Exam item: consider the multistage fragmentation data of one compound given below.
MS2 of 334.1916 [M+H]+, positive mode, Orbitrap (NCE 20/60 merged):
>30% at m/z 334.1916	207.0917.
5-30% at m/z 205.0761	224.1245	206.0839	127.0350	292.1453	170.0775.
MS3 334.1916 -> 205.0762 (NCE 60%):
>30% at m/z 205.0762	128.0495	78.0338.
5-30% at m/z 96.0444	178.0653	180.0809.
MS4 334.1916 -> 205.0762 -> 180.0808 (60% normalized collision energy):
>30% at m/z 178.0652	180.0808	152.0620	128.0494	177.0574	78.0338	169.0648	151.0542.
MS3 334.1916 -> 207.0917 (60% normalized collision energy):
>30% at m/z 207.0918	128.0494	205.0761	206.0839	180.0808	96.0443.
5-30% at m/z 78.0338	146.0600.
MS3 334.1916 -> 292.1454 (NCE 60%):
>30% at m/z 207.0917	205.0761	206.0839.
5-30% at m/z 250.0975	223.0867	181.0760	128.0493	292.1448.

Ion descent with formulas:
C21H24N3O+ -(C7H15NO)-> C14H9N2+
C21H24N3O+ -(C7H13NO)-> C14H11N2+
C21H24N3O+ -(C3H6)-> C18H18N3O+
Formula: C21H23N3O
Smiles: CCCN(CCC)C(=O)c1cc(-c2ccccn2)nc2ccccc12
Name: N,N-dipropyl-2-pyridin-2-ylquinoline-4-carboxamide
